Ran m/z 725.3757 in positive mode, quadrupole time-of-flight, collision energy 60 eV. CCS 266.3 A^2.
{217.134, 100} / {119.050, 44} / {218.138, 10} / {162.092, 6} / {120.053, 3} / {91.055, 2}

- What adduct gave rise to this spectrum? [2M+H]+
- Molecular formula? C20H22N6O
- Exercise: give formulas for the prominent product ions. 217.134 C13H17N2O+, 162.092 C10H12NO+, 119.050 C8H7O+
- Elucidated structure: N1(C(=O)c2ccc(C)cc2)CCN(Cc2nnnn2-c2ccccc2)CC1
